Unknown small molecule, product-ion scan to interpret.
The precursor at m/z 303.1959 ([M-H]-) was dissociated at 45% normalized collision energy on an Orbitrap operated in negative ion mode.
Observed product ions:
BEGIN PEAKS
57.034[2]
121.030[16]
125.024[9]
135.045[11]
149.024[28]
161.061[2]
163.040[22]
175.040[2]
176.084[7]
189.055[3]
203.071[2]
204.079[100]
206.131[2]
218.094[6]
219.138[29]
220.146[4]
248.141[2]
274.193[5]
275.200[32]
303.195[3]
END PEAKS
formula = C19H28O3
smiles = CCCCCCCc1c(O)cc(CC=C(C)C)c(O)c1C=O
name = Flavoglaucin
